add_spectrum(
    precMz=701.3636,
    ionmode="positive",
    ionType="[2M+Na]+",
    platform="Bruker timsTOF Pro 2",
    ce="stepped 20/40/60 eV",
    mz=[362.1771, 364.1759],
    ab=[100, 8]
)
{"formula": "C18H29NO3S", "fragments": "362.1771 C18H29NNaO3S+"}
